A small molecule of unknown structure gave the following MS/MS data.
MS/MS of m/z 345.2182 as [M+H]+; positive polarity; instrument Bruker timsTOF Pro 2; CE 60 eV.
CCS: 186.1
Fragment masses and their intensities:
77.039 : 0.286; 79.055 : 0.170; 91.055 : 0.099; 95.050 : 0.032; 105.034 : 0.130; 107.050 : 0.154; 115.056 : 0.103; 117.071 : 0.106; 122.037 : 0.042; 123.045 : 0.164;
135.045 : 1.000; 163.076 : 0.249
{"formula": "C20H28N2O3", "smiles": "O=C(C1CCCC1)N1CCC(NCc2cccc3c2OCCCO3)C1", "name": "1-cyclopentanecarbonyl-N-[(3,4-dihydro-2H-1,5-benzodioxepin-6-yl)methyl]pyrrolidin-3-amine"}
